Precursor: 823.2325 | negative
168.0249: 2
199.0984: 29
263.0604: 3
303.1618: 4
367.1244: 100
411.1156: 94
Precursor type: [2M-H]-. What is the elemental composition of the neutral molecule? C20H20N4O4S. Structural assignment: Cc1cc(C(=O)O)cc(S(=O)(=O)Nc2cccc(-c3nnc4n3CCC4)c2)c1C. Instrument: Bruker timsTOF Pro 2. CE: 60 eV. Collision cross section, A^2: 265.6.
